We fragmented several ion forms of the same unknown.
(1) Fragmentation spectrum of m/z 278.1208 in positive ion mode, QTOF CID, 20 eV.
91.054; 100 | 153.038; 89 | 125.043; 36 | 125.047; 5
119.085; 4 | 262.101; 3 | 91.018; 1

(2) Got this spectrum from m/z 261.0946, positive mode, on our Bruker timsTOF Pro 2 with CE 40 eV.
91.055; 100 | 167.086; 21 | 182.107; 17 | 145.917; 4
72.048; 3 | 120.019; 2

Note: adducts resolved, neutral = 260.0870 from 278.1208 as [M+NH4]+; 260.0873 from 261.0946 as [M+H]+.
Which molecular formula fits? C15H16O2S. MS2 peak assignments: from the [M+NH4]+ precursor, 153.038 C8H9OS+; 125.043 C7H9S+; 91.054 C7H7+. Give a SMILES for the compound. S(=O)(=O)(Cc1ccccc1)c1ccc(C)cc1C.
